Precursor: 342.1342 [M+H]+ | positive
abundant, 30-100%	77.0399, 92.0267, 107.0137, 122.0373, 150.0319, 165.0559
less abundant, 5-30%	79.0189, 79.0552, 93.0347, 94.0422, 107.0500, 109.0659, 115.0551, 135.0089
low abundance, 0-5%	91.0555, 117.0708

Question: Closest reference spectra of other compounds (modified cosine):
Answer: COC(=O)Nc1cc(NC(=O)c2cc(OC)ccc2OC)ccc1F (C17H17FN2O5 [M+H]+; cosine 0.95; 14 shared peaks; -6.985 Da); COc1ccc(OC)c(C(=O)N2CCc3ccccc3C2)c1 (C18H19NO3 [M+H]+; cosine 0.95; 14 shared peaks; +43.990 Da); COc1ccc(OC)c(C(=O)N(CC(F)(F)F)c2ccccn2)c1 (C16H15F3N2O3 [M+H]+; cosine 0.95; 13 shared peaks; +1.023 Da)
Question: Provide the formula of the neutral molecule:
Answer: C19H19NO5
Question: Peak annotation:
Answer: 165.0559 C9H9O3+; 122.0373 C7H6O2+; 115.0551 C9H7+; 107.0500 C7H7O+; 94.0422 C6H6O+; 92.0267 C6H4O+; 79.0552 C6H7+; 77.0399 C6H5+
Question: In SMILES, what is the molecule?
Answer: COc1ccc(OC)c(C(=O)N2CCc3c(cccc3C(=O)O)C2)c1
Question: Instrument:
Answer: Bruker timsTOF Pro 2
Question: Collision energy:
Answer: 60 eV
Question: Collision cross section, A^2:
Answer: 180.7
